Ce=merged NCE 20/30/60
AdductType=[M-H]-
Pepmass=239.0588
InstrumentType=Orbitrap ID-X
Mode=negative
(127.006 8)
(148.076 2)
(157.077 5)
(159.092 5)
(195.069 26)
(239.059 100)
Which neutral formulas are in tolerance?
C6H14Cl2N6 (+1.6 ppm), C11H13ClN2O2 (-2.0 ppm), C6H10F2N4O4 (-3.9 ppm); 8 CHNOPSFCl formulas within 5 ppm
Which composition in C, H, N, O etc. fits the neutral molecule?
C11H13ClN2O2
DBE:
6
Report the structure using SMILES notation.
O=C(O)C1CCN(c2ccc(Cl)cn2)CC1
Molecule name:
1-(5-chloropyridin-2-yl)piperidine-4-carboxylic acid
